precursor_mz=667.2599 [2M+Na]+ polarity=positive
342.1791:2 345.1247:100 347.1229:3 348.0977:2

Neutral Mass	322.1351
Formula	C16H22N2O3S
Precursor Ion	C32H44N4NaO6S2+
Instrument	Bruker timsTOF Pro 2
Collision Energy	20/40/60 eV combined
Ccs	245.8
